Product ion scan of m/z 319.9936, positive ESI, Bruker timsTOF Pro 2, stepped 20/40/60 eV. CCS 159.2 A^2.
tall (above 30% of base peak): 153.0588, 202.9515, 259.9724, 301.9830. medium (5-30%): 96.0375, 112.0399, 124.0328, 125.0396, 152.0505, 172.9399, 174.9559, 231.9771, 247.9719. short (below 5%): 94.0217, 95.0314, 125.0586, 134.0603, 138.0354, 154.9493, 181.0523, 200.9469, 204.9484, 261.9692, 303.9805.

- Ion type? [M+H]+
- Formula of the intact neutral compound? C11H11BrFNO4
- MS2 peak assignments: 301.9830 C11H10BrFNO3+; 259.9724 C9H8BrFNO2+; 202.9515 C7H5BrFO+; 172.9399 C6H3BrF+; 153.0588 C8H8FNO+
- What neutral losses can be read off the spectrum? H2O (water) to 301.9830; C2H4O2 (acetic acid) to 259.9724
- Compute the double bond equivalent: 6
- Give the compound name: 3-[2-(2-bromo-4-fluorophenoxy)acetamido]propanoic acid
- Connectivity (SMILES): O=C(O)CCNC(=O)COc1ccc(F)cc1Br
